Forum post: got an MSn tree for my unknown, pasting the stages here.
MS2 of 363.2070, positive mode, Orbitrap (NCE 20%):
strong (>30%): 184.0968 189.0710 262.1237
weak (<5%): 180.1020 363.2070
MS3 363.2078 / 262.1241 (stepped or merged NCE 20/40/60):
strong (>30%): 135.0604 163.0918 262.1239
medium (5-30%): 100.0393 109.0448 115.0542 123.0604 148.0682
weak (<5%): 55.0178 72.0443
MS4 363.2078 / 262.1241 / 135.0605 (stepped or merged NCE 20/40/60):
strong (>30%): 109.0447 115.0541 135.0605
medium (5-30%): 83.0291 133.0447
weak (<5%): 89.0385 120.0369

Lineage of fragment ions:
C20H28FN2O3+, minus C5H11NO gives C15H17FNO2+, minus C6H9NO2 gives C9H8F+
{"adduct": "[M+H]+", "formula": "C20H27FN2O3", "smiles": "CC1Cc2cc(F)ccc2C(C)N1C(=O)CCC(=O)N1CCC(O)CC1"}
